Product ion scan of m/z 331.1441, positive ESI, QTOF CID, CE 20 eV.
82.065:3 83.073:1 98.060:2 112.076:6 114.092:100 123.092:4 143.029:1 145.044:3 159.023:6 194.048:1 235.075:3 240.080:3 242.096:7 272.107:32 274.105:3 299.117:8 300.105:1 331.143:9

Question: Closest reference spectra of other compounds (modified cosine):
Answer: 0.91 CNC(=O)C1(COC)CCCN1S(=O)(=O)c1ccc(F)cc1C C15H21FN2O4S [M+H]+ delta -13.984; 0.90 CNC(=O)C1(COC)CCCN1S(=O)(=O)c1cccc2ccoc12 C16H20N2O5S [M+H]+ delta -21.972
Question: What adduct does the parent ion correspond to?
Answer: [M+H]+
Question: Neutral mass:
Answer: 330.1362
Question: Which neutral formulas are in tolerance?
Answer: C14H28Cl2O4 (+1.1 ppm), C10H23FN4O5S (-1.5 ppm), C13H22N4O4S (+2.0 ppm); 58 CHNOPSFCl formulas within 10 ppm
Question: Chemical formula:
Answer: C13H22N4O4S
Question: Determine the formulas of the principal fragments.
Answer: 299.117 C12H19N4O3S+, 272.107 C11H18N3O3S+, 242.096 C10H16N3O2S+, 114.092 C6H12NO+, 112.076 C6H10NO+
Question: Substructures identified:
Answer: amide, methoxy, sulfonamide, pyrrolidine, pyrazole
Question: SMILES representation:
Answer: CCn1cc(S(=O)(=O)N2CCCC2(COC)C(=O)NC)cn1
